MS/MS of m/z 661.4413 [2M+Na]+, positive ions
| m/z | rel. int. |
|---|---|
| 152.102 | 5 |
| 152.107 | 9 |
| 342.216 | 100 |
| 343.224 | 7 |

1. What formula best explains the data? C18H29N3O2
2. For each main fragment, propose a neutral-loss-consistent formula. 342.216 C18H29N3NaO2+; 152.107 C9H14NO+
3. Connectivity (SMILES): Cc1ccc(CNC(=O)N2CCCC2C(C)(C)O)c(N(C)C)c1
4. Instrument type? Bruker timsTOF Pro 2
5. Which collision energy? 40 eV
6. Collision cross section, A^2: 253.7
